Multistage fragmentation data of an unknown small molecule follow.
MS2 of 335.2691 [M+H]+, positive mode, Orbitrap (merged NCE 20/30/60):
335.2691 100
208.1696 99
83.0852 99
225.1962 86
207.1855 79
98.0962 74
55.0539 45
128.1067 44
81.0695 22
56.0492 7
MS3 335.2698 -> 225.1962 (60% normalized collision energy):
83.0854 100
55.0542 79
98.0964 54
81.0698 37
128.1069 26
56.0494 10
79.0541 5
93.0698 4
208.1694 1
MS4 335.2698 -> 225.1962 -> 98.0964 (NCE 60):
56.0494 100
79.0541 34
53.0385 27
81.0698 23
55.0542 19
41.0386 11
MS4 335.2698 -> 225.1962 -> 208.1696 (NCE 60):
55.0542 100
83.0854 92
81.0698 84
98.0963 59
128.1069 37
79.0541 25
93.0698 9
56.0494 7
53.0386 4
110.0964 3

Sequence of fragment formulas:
C20H35N2O2+ -(C7H10O)-> C13H25N2O+ -(C7H13NO)-> C6H12N+
C20H35N2O2+ -(C7H10O)-> C13H25N2O+ -(H3N)-> C13H22NO+
Assigned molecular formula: C20H34N2O2. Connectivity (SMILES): C1CCC(C(=O)NC2CCCCC2NC(=O)C2CCCCC2)CC1. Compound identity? N-{2-[(cyclohexylcarbonyl)amino]cyclohexyl}cyclohexanecarboxamide.
